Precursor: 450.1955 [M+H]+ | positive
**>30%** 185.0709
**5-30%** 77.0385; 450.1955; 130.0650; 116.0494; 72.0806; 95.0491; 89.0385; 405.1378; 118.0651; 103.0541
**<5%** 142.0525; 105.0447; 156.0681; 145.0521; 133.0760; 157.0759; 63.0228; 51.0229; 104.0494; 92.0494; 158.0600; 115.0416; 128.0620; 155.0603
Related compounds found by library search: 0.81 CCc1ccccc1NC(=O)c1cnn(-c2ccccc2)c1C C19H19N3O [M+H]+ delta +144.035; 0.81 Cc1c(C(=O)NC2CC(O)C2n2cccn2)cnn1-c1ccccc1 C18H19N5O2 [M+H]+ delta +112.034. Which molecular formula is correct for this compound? C24H27N5O2S. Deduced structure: COc1ccc(C)c2sc(N(CCN(C)C)C(=O)c3cnn(-c4ccccc4)c3C)nc12. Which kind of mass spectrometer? Orbitrap ID-X, MSn scans merged into one pseudo-MS2. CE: merged NCE 20/30/40/60.
